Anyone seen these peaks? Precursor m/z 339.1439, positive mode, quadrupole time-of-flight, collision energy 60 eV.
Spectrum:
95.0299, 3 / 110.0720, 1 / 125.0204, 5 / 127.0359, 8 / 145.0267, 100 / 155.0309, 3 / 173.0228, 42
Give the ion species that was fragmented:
[M+H]+
neutral_monoisotopic_mass:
338.1354
Assign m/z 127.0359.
C7H5F2+
Give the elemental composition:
C16H17F3N4O
Groups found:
amide, benzene ring, piperidine, aryl fluoride
Name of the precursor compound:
1-[3-(difluoromethyl)-4-fluorobenzoyl]-3-(5-methyl-1H-1,2,4-triazol-3-yl)piperidine
Proposed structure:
Cc1nc(C2CCCN(C(=O)c3ccc(F)c(C(F)F)c3)C2)n[nH]1
